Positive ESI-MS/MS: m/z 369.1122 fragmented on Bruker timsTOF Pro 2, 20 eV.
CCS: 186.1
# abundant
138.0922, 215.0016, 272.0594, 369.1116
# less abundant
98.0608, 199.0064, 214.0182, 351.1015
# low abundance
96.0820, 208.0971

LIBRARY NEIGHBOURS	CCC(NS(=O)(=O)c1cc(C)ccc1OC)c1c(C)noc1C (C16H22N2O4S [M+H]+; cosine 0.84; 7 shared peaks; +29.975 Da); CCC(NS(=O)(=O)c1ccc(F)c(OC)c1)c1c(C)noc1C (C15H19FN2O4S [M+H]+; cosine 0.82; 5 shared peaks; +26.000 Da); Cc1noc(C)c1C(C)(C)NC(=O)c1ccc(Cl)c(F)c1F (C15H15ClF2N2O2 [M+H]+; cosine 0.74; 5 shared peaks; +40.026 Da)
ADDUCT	[M+H]+
FORMULA	C16H20N2O6S
PRECURSOR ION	C16H21N2O6S+
FRAGMENTS	351.1015 C16H19N2O5S+; 272.0594 C11H14NO5S+; 215.0016 C8H7O5S+; 214.0182 C8H8NO4S+; 199.0064 C8H7O4S+; 138.0922 C8H12NO+; 98.0608 C5H8NO+; 96.0820 C6H10N+
NEUTRAL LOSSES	H2O (water) to 351.1015
SMILES	C(CC)(NS(=O)(=O)c1ccc(C(=O)O)cc1OC)c1c(C)noc1C
